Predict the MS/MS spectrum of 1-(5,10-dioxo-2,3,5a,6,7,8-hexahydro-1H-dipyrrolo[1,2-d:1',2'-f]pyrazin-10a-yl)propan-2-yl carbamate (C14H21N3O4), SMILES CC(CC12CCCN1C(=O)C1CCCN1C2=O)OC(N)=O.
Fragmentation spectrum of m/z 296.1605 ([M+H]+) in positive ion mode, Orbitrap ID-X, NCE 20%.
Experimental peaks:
high (> 30 %): 193.0974 [C10H13N2O2+]; 235.1445 [C13H19N2O2+] | mid (5–30 %): 164.0934; 165.1025 [C9H13N2O+] | low (≤ 5 %): 296.1623 [C14H22N3O4+]
